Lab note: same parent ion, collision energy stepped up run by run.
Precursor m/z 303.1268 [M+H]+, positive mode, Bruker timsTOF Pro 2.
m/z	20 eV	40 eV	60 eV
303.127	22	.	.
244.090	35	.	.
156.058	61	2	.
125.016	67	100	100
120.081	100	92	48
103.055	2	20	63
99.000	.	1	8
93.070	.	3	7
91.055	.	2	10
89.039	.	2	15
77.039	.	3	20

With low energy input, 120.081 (C8H10N+) is the prominent product ion; with high energy input, 125.016 (C7H6Cl+) is.
Fragments	244.090 C15H15ClN+, 156.058 C8H11ClN+, 125.016 C7H6Cl+, 120.081 C8H10N+, 103.055 C8H7+, 91.055 C7H7+, 89.039 C7H5+, 77.039 C6H5+
Formula	C17H19ClN2O
Name	(2S)-2-amino-N-[(4-chlorophenyl)methyl]-N-methyl-3-phenylpropanamide
Smiles	CN(Cc1ccc(Cl)cc1)C(=O)C(N)Cc1ccccc1
